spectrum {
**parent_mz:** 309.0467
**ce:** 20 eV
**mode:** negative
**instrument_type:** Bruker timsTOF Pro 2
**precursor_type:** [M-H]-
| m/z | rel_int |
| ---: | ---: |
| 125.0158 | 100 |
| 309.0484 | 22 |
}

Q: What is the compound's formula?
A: C14H15ClN2O2S
Q: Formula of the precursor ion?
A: C14H14ClN2O2S-
Q: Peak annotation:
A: 125.0158 C7H6Cl-
Q: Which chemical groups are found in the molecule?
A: carboxylic acid; tertiary amine; benzene ring; thiazole; aryl chloride
Q: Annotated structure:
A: Cc1ncsc1CN(C)Cc1c(Cl)cccc1C(=O)O
